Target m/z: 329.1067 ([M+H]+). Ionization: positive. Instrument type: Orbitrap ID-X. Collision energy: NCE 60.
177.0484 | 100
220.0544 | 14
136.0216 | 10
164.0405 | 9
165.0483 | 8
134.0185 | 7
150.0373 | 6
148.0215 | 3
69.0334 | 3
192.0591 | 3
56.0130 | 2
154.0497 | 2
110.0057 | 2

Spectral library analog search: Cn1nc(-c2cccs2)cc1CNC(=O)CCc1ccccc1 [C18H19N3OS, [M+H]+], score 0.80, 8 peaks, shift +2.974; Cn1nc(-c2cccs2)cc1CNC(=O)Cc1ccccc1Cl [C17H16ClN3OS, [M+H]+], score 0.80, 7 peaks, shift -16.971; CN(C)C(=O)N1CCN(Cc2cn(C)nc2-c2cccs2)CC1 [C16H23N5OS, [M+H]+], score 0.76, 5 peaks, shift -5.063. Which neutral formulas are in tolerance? C16H16N4O2S (+0.1 ppm), C16H22ClO3P (-0.3 ppm), C9H16N10S2 (-2.0 ppm), C13H17FN4O3S (-3.4 ppm), C18H17ClN2O2 (+4.8 ppm); 35 CHNOPSFCl formulas within 5 ppm. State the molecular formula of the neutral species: C16H16N4O2S. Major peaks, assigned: 220.0544 C10H10N3OS+, 177.0484 C9H9N2S+, 165.0483 C8H9N2S+, 164.0405 C8H8N2S+, 148.0215 C8H6NS+. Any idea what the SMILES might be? Cn1nc(-c2cccs2)cc1CNC(=O)c1cc(C2CC2)on1.
